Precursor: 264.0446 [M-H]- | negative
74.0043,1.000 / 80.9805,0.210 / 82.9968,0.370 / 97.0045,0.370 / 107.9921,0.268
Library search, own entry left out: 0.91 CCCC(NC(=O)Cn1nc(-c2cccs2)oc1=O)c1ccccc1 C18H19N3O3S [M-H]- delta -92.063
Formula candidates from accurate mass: C10H13ClFNO4 (+0.6 ppm), C11H11N3O3S (-0.9 ppm), C9H5F2N7O (-1.8 ppm), C6H12ClN7OS (+2.3 ppm), C8H9F2N3O5 (+3.2 ppm); 34 CHNOPSFCl formulas within 10 ppm
Formula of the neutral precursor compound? C11H11N3O3S
RDB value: 8
What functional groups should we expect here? amide; thiophene
Name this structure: 2-[2-oxo-5-(thiophen-2-yl)-2,3-dihydro-1,3,4-oxadiazol-3-yl]-N-(prop-2-en-1-yl)acetamide
What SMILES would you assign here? C=CCNC(=O)Cn1nc(-c2cccs2)oc1=O
MS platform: Bruker timsTOF Pro 2
Which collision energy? 60 eV
Collision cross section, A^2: 160.4
